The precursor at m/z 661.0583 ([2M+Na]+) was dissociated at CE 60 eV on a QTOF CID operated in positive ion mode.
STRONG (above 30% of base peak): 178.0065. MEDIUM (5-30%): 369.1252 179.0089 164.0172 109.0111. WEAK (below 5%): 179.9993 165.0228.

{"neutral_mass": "319.0337", "formula": "C15H13NO3S2", "smiles": "COc1ccccc1S(=O)Cc1ncc(-c2cccs2)o1"}
